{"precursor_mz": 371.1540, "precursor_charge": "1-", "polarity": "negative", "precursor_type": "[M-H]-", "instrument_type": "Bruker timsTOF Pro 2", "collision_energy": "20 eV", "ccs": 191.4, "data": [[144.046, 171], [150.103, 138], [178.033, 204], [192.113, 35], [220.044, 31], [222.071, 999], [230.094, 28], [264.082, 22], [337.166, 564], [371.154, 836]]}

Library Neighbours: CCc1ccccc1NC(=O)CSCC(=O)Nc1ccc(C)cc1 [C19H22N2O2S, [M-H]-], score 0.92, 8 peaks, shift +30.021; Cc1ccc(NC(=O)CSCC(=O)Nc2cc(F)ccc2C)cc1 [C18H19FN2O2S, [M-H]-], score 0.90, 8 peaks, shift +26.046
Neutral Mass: 372.1620
Formula: C19H24N4O2S
Smiles: Cc1cccc(NC(=O)CSCC(=O)Nc2c3c(nn2C)CCCC3)c1
